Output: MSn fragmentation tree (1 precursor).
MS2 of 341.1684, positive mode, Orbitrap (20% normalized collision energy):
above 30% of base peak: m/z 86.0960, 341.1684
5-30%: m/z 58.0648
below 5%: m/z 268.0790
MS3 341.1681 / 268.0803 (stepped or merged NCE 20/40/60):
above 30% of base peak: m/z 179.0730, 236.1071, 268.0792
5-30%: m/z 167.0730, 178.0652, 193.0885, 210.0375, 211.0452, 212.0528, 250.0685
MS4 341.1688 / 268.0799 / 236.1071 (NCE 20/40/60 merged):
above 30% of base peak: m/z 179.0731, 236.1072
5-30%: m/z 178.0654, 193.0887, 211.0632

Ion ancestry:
C20H25N2OS+, minus C4H11N gives C16H14NOS+, minus S gives C16H14NO+
Adduct: [M+H]+
Formula: C20H24N2OS
Smiles: CCC(=O)c1ccc2c(c1)N(CCCN(C)C)c1ccccc1S2
Name: Propionylpromazine
